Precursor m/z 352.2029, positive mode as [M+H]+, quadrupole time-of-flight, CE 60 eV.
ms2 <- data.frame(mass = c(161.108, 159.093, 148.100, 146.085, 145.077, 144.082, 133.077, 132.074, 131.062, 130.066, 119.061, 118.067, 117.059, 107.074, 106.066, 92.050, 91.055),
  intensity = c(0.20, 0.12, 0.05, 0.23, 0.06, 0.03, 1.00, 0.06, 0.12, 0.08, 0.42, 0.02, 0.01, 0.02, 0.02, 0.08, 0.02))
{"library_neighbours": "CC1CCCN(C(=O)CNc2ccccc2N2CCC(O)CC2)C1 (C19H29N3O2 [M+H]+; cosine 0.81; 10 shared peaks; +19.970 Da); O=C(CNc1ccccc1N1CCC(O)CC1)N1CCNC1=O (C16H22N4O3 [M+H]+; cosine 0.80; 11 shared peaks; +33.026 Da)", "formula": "C21H25N3O2", "smiles": "CC(=O)N1CCCN(CC(=O)Nc2ccc(C)c(C)c2)c2ccccc21"}
